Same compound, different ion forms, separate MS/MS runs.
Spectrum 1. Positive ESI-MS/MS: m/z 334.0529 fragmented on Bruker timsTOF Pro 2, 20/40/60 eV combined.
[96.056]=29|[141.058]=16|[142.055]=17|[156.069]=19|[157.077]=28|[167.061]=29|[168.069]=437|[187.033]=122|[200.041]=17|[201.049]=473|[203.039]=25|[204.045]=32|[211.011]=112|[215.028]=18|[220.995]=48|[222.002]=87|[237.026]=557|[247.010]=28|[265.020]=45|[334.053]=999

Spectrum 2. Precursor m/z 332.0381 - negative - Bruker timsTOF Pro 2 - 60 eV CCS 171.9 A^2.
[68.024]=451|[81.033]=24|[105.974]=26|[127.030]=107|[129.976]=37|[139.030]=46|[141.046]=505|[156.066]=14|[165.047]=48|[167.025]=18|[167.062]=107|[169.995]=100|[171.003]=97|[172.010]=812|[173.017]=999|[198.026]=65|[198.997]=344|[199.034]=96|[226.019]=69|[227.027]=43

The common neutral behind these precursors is 333.0456 from 334.0529 as [M+H]+, 333.0454 from 332.0381 as [M-H]-.
- Molecular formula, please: C14H12ClN5OS
- Fragmentation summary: from the [M-H]- precursor, 198.997 C10H3N2OS-, 173.017 C9H5N2S-, 172.010 C9H4N2S-, 127.030 C8H3N2-, 68.024 C2H2N3-
- Structure, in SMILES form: CC(C(=O)Nc1cccnc1-c1ccc(Cl)s1)n1cncn1
